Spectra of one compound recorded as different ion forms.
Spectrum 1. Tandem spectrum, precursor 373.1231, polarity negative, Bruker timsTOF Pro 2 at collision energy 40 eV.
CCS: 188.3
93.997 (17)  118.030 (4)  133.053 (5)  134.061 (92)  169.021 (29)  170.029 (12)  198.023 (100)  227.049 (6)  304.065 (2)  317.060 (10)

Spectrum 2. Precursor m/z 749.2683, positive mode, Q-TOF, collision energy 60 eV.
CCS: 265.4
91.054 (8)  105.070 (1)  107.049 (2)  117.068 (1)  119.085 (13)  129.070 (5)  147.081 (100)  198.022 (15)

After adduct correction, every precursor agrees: 374.1304 from 373.1231 as [M-H]-; 374.1305 from 749.2683 as [2M+H]+.
{"formula": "C19H22N2O4S", "fragments": "from the [2M+H]+ precursor, 198.022 C8H8NO3S+, 147.081 C10H11O+, 129.070 C10H9+, 119.085 C9H11+, 91.054 C7H7+", "smiles": "C=CCOc1ccc(CN(C)C(=O)c2cccc(S(=O)(=O)NC)c2)cc1", "name": "N-methyl-3-(methylsulfamoyl)-N-{[4-(prop-2-en-1-yloxy)phenyl]methyl}benzamide"}
